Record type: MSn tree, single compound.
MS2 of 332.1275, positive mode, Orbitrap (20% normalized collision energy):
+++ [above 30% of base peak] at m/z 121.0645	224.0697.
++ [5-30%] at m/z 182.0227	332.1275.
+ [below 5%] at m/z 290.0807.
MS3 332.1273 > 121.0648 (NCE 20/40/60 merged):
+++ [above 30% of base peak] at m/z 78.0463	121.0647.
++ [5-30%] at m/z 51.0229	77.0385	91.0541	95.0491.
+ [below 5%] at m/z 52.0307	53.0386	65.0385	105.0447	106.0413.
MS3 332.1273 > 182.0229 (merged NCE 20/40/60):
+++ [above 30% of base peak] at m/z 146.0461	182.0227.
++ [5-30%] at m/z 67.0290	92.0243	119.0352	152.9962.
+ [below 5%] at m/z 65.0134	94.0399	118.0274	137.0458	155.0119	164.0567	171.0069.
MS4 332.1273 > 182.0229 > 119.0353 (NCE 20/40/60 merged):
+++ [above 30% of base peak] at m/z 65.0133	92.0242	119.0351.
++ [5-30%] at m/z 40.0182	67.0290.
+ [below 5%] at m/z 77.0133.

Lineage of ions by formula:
C16H19ClN5O+ -(C8H10ClN5)-> C8H9O+
C16H19ClN5O+ -(C10H14O)-> C6H5ClN5+ -(CH2ClN)-> C5H3N4+
1. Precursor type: [M+H]+
2. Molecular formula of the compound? C16H18ClN5O
3. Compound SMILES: COc1ccc(CNc2nc(Cl)nc3c2ncn3C(C)C)cc1
